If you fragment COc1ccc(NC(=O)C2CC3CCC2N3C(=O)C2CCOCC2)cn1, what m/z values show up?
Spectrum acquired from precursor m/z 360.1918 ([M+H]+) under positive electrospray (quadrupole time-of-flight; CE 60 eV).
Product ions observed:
HIGH:
80.0503 [C5H6N+], 81.0705 [C6H9+], 124.0760 [C7H10NO+]
MID:
79.0550 [C6H7+], 96.0817 [C6H10N+], 110.0483 [C5H6N2O+], 125.0718 [C6H9N2O+], 151.0501 [C7H7N2O2+]
